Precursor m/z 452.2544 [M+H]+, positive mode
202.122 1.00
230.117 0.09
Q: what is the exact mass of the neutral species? 451.2471
Candidate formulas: C26H33N3O4 (0.0 ppm), C24H35F2N3OS (+0.5 ppm), C19H33N9O2S (-1.5 ppm), C17H32F3N9S (+3.9 ppm); 49 CHNOPSFCl formulas within 5 ppm
Which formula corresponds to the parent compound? C26H33N3O4
Annotation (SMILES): CCC(C)C(C(=O)Nc1cccc(OCCN2CCOCC2)c1)N1Cc2ccccc2C1=O
Instrument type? Orbitrap ID-X
Which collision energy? NCE 30%
